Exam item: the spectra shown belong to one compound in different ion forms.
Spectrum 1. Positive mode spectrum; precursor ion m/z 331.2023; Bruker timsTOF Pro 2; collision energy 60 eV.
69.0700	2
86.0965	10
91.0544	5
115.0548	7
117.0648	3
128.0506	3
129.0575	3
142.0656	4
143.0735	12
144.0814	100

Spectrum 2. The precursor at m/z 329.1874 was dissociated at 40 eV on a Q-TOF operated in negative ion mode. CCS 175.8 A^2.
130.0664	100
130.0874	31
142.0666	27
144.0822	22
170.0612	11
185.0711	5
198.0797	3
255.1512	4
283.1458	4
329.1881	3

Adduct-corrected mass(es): 330.1950 from 331.2023 as [M+H]+; 330.1947 from 329.1874 as [M-H]-.
1. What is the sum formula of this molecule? C19H26N2O3
2. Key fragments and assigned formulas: from the [M+H]+ precursor, 144.0814 C10H10N+; 143.0735 C10H9N+; 142.0656 C10H8N+; 115.0548 C9H7+; 86.0965 C5H12N+
3. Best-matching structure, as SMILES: c12c(C)cccc1[nH]cc2CC(=O)NC(C(=O)OCC)C(C)(C)C
